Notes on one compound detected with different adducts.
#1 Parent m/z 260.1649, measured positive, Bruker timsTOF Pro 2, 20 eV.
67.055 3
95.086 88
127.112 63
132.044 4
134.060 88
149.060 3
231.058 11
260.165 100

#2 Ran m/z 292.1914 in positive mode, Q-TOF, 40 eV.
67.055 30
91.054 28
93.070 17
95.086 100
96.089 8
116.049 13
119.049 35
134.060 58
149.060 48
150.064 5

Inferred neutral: 291.1838 from 260.1649 as [M+H-CH3OH]+; 291.1841 from 292.1914 as [M+H]+
Empirical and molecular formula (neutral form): C17H25NO3
Top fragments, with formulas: from the [M+H-CH3OH]+ precursor, 134.060 C8H8NO+; 132.044 C8H6NO+; 127.112 C8H15O+; 95.086 C7H11+
What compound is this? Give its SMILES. COCc1ccccc1C(=O)NC1CC(C)(OC)C1(C)C
